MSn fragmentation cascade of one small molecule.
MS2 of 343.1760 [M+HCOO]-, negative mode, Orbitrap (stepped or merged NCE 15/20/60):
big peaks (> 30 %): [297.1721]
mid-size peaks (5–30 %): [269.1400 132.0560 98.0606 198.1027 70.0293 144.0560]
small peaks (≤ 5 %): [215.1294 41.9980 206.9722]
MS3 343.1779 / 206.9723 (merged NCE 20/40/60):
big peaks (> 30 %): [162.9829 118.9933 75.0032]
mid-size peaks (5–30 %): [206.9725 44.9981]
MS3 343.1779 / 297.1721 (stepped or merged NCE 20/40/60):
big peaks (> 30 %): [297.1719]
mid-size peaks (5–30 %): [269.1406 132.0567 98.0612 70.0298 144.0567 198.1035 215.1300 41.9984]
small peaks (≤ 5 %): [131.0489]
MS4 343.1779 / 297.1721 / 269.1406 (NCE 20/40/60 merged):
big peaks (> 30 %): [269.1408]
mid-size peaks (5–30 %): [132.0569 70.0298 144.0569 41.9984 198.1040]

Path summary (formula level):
C18H23N4O3-, minus CH2O2 gives C17H21N4O-, minus C2H4 gives C15H17N4O-
Question: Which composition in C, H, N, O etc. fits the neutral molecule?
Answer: C17H22N4O
Question: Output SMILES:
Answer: O=C(NC1CCN(c2nc3ccccc3[nH]2)CC1)C1CCC1
